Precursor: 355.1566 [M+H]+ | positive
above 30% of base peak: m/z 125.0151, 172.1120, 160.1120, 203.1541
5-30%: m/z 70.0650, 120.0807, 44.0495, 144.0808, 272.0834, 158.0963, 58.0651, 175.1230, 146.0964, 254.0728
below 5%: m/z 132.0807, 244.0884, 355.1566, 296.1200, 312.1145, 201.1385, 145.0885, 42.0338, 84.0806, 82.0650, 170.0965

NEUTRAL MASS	354.1499
CANDIDATE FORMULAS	C21H23ClN2O (-1.6 ppm), C16H23ClF4N2 (+2.1 ppm), C11H23FN6O4S (+2.2 ppm), C13H25Cl2FN6 (-2.4 ppm); 35 CHNOPSFCl formulas within 5 ppm
FORMULA	C21H23ClN2O
SMILES	Cc1ccc2c(c1)C1CN(C)CCC1N2C(=O)Cc1ccc(Cl)cc1
INSTRUMENT	Orbitrap ID-X
COLLISION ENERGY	NCE 45
